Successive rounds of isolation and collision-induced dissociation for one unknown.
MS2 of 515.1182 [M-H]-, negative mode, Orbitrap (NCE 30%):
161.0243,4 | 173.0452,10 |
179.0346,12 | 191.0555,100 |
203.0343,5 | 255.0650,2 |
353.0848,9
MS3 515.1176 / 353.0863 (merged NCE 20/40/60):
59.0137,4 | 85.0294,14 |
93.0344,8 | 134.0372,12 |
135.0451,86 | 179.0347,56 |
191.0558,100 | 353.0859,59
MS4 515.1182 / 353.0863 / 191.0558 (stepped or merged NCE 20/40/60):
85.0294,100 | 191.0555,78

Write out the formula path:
C25H23O12-, minus C9H6O3 gives C16H17O9-, minus C9H6O3 gives C7H11O6-
formula	C25H24O12
class	Organic oxygen compounds > Organooxygen compounds > Alcohols and polyols
smiles	C(=O)(C=Cc1ccc(O)c(O)c1)OC1(C(=O)O)CC(O)C(O)C(OC(=O)C=Cc2ccc(O)c(O)c2)C1
name	Cynarin
main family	Asteraceae
